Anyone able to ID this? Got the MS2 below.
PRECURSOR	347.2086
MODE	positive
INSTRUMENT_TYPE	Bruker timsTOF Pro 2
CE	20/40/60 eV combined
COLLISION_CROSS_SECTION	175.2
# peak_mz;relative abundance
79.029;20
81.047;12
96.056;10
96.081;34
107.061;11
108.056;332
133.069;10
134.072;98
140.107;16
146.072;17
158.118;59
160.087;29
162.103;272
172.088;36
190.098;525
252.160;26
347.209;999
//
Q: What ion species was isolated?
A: [M+H]+
Q: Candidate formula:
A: C18H26N4O3
Q: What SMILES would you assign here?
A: O=C(O)CCC1CCCN(C(=O)C2CCN(c3cnccn3)CC2)C1
Q: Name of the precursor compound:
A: 3-{1-[1-(pyrazin-2-yl)piperidine-4-carbonyl]piperidin-3-yl}propanoic acid
